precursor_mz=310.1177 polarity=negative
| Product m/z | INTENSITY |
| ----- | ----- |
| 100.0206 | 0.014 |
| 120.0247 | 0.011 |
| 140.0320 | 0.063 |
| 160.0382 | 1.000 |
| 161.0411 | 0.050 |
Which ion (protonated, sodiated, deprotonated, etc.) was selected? [M-H]-. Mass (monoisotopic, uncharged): 311.1245. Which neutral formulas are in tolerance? C15H16F3N3O (+1.4 ppm), C10H14FN9O2 (-1.5 ppm), C12H23ClFN3OS (+4.9 ppm), C18H15F2N3 (+5.1 ppm), C17H17N3O3 (-6.5 ppm); 36 CHNOPSFCl formulas within 10 ppm. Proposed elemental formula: C15H16F3N3O. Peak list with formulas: 160.0382 C7H5F3N-; 140.0320 C7H4F2N-. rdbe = 8. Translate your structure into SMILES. O=C(c1ccc(CNc2ccc(C(F)(F)F)cc2)[nH]1)N(C)C. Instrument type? Bruker timsTOF Pro 2. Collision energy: 40 eV. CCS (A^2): 174.3.
